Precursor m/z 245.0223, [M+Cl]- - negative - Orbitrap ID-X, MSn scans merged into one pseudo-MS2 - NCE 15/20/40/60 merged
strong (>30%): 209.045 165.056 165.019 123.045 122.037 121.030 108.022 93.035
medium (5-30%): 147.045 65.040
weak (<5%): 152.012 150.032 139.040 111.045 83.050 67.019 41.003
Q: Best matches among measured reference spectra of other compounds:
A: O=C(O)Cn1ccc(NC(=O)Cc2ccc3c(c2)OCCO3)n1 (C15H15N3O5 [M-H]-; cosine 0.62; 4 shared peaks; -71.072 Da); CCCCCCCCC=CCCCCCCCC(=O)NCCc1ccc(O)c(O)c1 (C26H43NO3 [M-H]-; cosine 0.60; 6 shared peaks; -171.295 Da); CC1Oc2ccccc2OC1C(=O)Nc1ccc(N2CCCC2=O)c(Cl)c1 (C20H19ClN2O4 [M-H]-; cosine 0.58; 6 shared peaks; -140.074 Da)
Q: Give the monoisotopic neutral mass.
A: 210.0528
Q: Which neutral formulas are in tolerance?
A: C6H6F4N4 (+0.2 ppm), C10H10O5 (+0.4 ppm), C8H12F2O2S (+1.4 ppm), C11H14S2 (-3.8 ppm); 5 CHNOPSFCl formulas within 5 ppm
Q: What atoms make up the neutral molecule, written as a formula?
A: C10H10O5
Q: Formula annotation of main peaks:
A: 165.019 C8H5O4-; 123.045 C7H7O2-; 93.035 C6H5O-
Q: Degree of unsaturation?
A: 6
Q: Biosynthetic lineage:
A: Shikimates and Phenylpropanoids > Coumarins > Isocoumarins
Q: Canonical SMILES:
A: CC1OC(=O)c2c(O)ccc(O)c2C1O
